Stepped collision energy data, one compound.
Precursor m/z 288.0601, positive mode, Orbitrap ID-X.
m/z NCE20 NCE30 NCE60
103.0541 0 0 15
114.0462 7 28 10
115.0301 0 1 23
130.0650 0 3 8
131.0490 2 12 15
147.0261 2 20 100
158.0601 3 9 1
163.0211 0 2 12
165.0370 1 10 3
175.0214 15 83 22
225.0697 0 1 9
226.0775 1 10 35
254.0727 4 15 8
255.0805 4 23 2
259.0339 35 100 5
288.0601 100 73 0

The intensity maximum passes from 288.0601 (C14H11FN3OS+) at low energy to 147.0261 (C9H7S+) at high energy.
Which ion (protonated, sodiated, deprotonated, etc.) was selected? [M+H-H2O]+
Candidate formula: C14H12FN3O2S
Give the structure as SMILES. OC(CNc1ncc(F)cn1)c1ccc(-c2ccco2)s1
